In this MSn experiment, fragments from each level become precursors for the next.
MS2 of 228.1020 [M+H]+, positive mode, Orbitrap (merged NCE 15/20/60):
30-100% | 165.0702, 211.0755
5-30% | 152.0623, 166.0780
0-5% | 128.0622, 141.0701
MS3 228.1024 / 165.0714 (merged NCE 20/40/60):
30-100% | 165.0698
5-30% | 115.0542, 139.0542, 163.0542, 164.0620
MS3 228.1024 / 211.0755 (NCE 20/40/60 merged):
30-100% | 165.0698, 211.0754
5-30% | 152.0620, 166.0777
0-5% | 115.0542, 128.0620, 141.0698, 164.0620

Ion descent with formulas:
C14H14NO2+, minus H3N gives C14H11O2+
{"formula": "C14H13NO2", "name": "4'-(Aminomethyl)-biphenyl-3-carboxylic acid", "smiles": "NCc1ccc(-c2cccc(C(=O)O)c2)cc1"}
